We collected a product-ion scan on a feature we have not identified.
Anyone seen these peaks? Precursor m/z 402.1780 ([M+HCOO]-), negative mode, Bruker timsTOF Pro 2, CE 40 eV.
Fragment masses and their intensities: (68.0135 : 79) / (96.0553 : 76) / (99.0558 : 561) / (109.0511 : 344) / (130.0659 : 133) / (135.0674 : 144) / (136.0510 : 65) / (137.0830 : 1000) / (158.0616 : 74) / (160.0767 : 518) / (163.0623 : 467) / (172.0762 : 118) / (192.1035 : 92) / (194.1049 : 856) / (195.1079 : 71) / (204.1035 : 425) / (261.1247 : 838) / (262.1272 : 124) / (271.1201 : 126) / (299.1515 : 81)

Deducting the [M+HCOO]- adduct from the precursor gives 402.1780 - 44.9982 = 357.1798 Da.
46 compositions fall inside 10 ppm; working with C18H23N5O3 (-0.8 ppm; RDBE 10).
Identify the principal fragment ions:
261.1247 C14H17N2O3-, loss of C5H7N3O2
194.1049 C8H12N5O-, loss of C11H12O4
160.0767 C10H10NO-, loss of C9H14N4O4
137.0830 C6H9N4-, loss of C13H15NO5
99.0558 C4H7N2O-, loss of C15H17N3O4
It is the C18H23N5O3 compound drawn as CNC(=O)C1Cn2c(C)nnc2CN1C(=O)CCc1ccccc1OC.
